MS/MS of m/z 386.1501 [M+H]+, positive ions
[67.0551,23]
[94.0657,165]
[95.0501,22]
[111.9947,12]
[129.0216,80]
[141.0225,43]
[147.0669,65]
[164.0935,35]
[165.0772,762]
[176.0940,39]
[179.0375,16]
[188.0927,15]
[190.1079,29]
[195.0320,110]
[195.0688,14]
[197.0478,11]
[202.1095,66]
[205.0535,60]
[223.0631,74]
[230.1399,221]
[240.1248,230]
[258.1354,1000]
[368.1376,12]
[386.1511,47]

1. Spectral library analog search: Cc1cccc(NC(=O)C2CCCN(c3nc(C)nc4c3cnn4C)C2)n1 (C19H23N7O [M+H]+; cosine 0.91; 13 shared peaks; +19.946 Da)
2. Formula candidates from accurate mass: C16H24F4NO3P (-0.4 ppm), C18H20ClN7O (+2.7 ppm), C17H27ClF3NOS (-6.7 ppm); 105 CHNOPSFCl formulas within 10 ppm
3. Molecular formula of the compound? C18H20ClN7O
4. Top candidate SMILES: Cc1nc(N2CCCC(C(=O)Nc3ccc(Cl)cn3)C2)c2cnn(C)c2n1
5. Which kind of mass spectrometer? Bruker timsTOF Pro 2
6. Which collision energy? 40 eV
7. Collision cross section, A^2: 193.6
